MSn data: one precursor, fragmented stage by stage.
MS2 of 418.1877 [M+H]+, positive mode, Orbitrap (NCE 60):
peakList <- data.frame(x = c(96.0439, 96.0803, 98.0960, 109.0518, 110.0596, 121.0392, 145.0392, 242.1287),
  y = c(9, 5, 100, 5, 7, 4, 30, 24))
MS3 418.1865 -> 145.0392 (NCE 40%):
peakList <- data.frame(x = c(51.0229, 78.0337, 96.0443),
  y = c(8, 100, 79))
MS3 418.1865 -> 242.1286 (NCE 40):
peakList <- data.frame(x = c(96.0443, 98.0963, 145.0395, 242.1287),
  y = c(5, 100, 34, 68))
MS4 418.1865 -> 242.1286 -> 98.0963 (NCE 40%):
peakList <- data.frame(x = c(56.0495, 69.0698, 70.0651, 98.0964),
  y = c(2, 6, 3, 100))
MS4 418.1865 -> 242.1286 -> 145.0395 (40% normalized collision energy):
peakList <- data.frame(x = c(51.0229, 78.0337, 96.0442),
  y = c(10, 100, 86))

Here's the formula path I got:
C23H24N5O3+ -(C15H19N3O2)-> C8H5N2O+
C23H24N5O3+ -(C9H8N2O2)-> C14H16N3O+ -(C8H4N2O)-> C6H12N+
C23H24N5O3+ -(C9H8N2O2)-> C14H16N3O+ -(C6H11N)-> C8H5N2O+
Question: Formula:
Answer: C23H23N5O3
Question: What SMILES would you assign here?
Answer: COc1ccc2c(=O)n(CC3CCN(c4cc(=O)n5ccccc5n4)CC3)cnc2c1
